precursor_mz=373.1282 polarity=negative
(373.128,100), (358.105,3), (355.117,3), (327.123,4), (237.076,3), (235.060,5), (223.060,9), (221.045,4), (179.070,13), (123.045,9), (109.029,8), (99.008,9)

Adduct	[M-H]-
Formula	C20H22O7
Class	Tetrahydrofuran lignans
Np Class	Shikimates and Phenylpropanoids / Lignans / Dibenzylbutyrolactone lignans
Groups	lactone; phenol; alcohol; methoxy; benzene ring
Smiles	COc1cc(CC2COC(=O)C2(O)Cc2ccc(O)c(OC)c2)ccc1O
Reported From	Wikstroemia indica, Trachelospermum axillare and 16 more
Instrument	Orbitrap ID-X
Collision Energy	20% (normalized)
